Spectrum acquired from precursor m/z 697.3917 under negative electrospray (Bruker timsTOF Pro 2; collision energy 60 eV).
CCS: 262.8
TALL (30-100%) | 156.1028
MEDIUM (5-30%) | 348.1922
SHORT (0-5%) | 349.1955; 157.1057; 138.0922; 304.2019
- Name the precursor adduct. [2M-H]-
- Proposed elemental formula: C18H27N3O4
- Proposed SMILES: O=C(O)CCC1CCCCN1C(=O)CCc1nc(C2CCCC2)no1
